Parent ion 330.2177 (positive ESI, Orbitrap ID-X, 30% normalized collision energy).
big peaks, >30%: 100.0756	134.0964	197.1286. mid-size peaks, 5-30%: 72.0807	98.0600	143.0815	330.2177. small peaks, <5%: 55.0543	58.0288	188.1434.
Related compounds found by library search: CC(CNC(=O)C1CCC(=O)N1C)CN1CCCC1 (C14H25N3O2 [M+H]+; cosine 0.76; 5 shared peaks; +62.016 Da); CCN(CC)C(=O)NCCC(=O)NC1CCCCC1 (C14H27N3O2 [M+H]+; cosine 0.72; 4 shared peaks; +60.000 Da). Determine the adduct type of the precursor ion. [M+H]+. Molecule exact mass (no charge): 329.2103. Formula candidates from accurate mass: C19H27N3O2 (+0.3 ppm), C9H25F2N9O2 (+1.5 ppm), C12H27N9S (-1.8 ppm), C16H28FN3O3 (-3.2 ppm); 12 CHNOPSFCl formulas within 5 ppm. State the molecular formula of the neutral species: C19H27N3O2. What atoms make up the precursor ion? C19H28N3O2+. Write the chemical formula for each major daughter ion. 197.1286 C10H17N2O2+; 143.0815 C6H11N2O2+; 134.0964 C9H12N+; 100.0756 C5H10NO+; 98.0600 C5H8NO+; 72.0807 C4H10N+. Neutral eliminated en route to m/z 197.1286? C9H11N. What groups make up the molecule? amide, lactam, tertiary amine, benzene ring. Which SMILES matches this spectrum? CCC(CNC(=O)C1CCCC(=O)N1)N1CCc2ccccc2C1.
